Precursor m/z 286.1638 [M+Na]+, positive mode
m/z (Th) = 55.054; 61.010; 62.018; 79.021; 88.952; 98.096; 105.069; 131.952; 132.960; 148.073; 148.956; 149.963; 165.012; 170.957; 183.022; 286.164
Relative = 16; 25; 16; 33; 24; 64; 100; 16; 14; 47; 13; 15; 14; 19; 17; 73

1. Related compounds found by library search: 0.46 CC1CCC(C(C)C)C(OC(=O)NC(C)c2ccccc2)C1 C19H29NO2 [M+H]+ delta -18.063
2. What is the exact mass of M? 263.1746
3. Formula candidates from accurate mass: C13H21N5O (-0.1 ppm), C13H29NS2 (+1.7 ppm), C10H22FN5O2 (-4.5 ppm), C12H25NO5 (+5.0 ppm)
4. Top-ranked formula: C13H21N5O
5. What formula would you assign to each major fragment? 148.073 C7H11NNaO+; 98.096 C6H12N+; 55.054 C4H7+
6. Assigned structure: Cn1cc(CN2CCC(C(=O)N3CCCC3)C2)nn1
7. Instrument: Orbitrap ID-X
8. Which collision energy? NCE 45%
